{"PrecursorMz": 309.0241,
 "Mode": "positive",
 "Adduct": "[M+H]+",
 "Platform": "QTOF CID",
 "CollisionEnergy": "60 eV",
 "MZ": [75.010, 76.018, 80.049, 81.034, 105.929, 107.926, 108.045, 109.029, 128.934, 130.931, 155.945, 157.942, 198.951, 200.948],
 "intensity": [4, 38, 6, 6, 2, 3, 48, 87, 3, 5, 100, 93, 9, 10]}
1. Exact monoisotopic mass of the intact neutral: 308.0160
2. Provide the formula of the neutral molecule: C13H13BrN2O2
3. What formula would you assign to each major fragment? 155.945 C5H3BrN+; 109.029 C6H5O2+; 108.045 C6H6NO+
4. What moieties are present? amide; pyridine; furan; aryl bromide
5. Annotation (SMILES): CCN(C(=O)c1occc1C)c1ccc(Br)cn1
6. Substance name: N-(5-bromopyridin-2-yl)-N-ethyl-3-methylfuran-2-carboxamide
